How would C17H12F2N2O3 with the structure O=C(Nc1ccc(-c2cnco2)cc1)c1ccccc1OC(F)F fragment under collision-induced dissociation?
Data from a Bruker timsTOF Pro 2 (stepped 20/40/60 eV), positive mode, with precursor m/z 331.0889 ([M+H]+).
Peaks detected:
+++ above 30% of base peak: m/z 95.030 [C6H4F+]; 123.025; 171.026 [C8H5F2O2+]; 331.089 [C17H13F2N2O3+]
++ 5-30%: m/z 121.029 [C7H5O2+]
+ below 5%: m/z 75.023 [C6H3+]; 116.050 [C8H6N+]; 163.067
CCS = 183.8
